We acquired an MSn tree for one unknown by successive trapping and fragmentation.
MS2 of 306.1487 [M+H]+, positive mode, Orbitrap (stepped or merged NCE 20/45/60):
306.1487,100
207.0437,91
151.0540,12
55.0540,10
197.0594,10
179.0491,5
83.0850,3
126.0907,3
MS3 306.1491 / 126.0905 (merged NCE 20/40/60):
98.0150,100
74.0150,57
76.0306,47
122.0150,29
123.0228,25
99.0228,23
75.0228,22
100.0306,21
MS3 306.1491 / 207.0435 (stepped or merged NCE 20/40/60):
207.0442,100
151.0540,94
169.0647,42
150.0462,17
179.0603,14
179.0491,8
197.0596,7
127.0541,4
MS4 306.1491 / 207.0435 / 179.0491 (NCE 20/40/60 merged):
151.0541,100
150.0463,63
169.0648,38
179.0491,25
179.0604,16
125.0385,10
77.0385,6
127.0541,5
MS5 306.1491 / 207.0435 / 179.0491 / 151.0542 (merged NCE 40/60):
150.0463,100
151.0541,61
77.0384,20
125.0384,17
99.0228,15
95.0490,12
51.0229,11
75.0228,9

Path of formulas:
C20H20NO2+, minus C13H8O gives C7H12NO+
C20H20NO2+, minus C6H13N gives C14H7O2+, minus CO gives C13H7O+, minus CO gives C12H7+
1. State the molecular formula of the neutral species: C20H19NO2
2. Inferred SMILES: c1cccc2c1-c1ccc(C(=O)N3CCC(C)CC3)cc1C2=O
